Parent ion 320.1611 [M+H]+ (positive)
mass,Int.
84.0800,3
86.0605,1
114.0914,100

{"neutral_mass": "319.1532", "candidate_formulas": "C16H21N3O4 (+1.9 ppm), C16H22ClN5 (-8.0 ppm), C14H20F3N3O2 (+9.6 ppm); 30 CHNOPSFCl formulas within 10 ppm", "formula": "C16H21N3O4", "fragments": "114.0914 C6H12NO+, 84.0800 C5H10N+", "smiles": "c1cc(OC)c(OC)cc1-c1noc(CN2CCOCC2C)n1", "name": "4-{[3-(3,4-dimethoxyphenyl)-1,2,4-oxadiazol-5-yl]methyl}-3-methylmorpholine", "instrument": "Bruker timsTOF Pro 2", "collision_energy": "60 eV", "ccs": "183.1"}
